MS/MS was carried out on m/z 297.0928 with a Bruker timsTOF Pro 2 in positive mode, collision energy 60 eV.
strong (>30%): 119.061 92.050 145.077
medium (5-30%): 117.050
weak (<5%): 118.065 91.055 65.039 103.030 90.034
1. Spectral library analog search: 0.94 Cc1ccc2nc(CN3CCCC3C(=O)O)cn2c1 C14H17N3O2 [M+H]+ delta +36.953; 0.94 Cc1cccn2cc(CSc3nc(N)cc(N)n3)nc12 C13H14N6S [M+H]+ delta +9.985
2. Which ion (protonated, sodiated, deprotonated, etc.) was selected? [M+H]+
3. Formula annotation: C14H12N6S
4. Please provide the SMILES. Cc1ccc2nc(CSc3ncc(C#N)c(N)n3)cn2c1
